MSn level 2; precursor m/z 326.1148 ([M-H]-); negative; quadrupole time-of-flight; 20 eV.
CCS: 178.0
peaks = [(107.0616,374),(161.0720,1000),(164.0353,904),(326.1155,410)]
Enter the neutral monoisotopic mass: 327.1219
Empirical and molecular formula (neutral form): C17H17N3O4
Compound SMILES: Cc1cccc(NC(=O)CCNC(=O)c2ccc3c(c2)OCO3)n1
Name: 3-[(1,3-dioxaindan-5-yl)formamido]-N-(6-methylpyridin-2-yl)propanamide
